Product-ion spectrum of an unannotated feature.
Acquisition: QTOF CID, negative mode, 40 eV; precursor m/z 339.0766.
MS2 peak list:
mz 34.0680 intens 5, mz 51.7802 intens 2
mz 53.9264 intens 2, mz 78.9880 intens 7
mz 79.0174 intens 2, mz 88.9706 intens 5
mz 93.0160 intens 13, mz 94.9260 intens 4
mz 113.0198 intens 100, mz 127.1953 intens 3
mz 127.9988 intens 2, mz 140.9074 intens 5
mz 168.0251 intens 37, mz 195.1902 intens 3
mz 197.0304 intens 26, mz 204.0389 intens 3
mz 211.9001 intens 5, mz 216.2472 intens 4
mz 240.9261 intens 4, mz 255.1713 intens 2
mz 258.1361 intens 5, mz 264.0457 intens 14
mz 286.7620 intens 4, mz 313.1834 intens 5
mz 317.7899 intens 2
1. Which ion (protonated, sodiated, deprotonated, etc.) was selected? [M-H]-
2. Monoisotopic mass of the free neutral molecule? 340.0835
3. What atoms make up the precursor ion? C16H11F4N2O2-
4. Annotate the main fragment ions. 113.0198 C6H3F2-
5. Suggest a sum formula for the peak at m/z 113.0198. C6H3F2-
6. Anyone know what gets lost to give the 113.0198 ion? C10H8F2N2O2
7. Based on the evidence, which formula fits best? C16H12F4N2O2
8. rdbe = 10
9. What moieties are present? amide, benzene ring, aryl fluoride
10. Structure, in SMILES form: Fc1cc(F)cc(C(=O)NC(C(=O)NC)c2ccc(F)c(F)c2)c1
